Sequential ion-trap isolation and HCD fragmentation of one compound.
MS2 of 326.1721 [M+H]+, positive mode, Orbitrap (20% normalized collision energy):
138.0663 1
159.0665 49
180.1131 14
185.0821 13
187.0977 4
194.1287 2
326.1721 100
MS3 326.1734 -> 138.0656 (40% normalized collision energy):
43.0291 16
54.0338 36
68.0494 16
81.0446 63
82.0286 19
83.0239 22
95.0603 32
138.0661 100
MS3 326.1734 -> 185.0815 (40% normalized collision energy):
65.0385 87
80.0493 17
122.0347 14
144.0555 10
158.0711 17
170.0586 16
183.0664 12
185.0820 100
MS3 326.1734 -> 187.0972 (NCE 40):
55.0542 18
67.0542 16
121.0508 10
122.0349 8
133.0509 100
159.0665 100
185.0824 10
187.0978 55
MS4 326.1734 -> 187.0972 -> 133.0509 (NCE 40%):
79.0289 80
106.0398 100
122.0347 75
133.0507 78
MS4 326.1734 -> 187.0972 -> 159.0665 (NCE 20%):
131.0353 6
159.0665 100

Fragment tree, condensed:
C16H20N7O+ -(C10H12N4)-> C6H8N3O+
C16H20N7O+ -(C6H11N3O)-> C10H9N4+
C16H20N7O+ -(C6H9N3O)-> C10H11N4+ -(C4H6)-> C6H5N4+
C16H20N7O+ -(C6H9N3O)-> C10H11N4+ -(C2H4)-> C8H7N4+
FORMULA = C16H19N7O
SMILES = Cn1nc(C2CCN(c3nccc(C#N)n3)CC2)n(C2CC2)c1=O
